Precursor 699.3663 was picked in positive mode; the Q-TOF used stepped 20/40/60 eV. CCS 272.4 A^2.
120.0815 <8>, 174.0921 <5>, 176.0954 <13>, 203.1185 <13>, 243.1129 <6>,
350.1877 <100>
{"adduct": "[2M+H]+", "neutral_mass": "349.1790", "formula": "C21H23N3O2", "fragments": "350.1877 C21H24N3O2+; 243.1129 C14H15N2O2+; 203.1185 C12H15N2O+; 174.0921 C11H12NO+; 120.0815 C8H10N+", "smiles": "Cc1ccc(N2CCC(Nc3ccc4c(c3)CCCC(=O)N4)C2=O)cc1"}
